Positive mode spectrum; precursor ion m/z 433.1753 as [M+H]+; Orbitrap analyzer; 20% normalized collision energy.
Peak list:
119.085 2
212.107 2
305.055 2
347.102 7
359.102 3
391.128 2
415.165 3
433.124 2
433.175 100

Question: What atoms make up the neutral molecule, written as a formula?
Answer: C20H25ClN6O3
Question: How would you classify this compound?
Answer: Purines and purine derivatives
Question: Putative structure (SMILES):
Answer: CC(C)C(CO)Nc1nc(Nc2ccc(C(=O)O)c(Cl)c2)c2ncn(C(C)C)c2n1
Question: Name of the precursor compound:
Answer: Purvalanol B
